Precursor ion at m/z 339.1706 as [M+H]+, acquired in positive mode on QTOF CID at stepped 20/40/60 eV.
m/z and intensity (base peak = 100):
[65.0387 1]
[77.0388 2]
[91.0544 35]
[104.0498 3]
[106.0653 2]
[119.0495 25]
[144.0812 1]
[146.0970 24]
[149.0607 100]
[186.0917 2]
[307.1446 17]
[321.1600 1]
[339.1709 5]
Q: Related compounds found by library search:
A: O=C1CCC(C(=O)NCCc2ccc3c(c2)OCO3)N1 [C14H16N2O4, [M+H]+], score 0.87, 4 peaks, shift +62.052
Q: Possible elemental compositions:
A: C20H22N2O3 (+0.8 ppm), C19H27ClO3 (-4.6 ppm), C10H20F6N6 (-6.0 ppm), C16H18N8O (+8.8 ppm), C15H20F2N6O (-9.9 ppm); 45 CHNOPSFCl formulas within 10 ppm
Q: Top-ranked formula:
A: C20H22N2O3
Q: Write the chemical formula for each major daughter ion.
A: 149.0607 C9H9O2+, 119.0495 C8H7O+, 91.0544 C7H7+
Q: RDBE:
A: 11
Q: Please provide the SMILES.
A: C1CC(NC(=O)c2ccccc2COC)C(=O)N(c2ccccc2)C1
